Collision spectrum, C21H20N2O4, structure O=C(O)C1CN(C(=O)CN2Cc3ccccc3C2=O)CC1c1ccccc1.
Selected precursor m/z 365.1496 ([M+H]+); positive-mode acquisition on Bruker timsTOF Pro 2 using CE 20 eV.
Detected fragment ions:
174.0556=100 (C10H8NO2+)
146.0606=88 (C9H8NO+)
365.1501=17 (C21H21N2O4+)
192.1019=6 (C11H14NO2+)
CCS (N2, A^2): 188.6
